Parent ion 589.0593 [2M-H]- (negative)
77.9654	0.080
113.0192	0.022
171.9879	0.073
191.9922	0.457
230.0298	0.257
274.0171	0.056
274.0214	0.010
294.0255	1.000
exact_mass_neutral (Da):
295.0326
Assigned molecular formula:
C10H11F2NO5S
What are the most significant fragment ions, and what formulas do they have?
230.0298 C9H9FNO3S-; 191.9922 C9H3FNOS-; 171.9879 C6H3FNO2S-; 77.9654 NO2S-
Which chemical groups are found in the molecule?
carboxylic acid, alcohol, sulfonamide, benzene ring, aryl fluoride
Structure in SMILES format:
CC(O)(CNS(=O)(=O)c1c(F)cccc1F)C(=O)O
Instrument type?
Bruker timsTOF Pro 2
CE:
stepped 20/40/60 eV
Collision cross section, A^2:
207.3
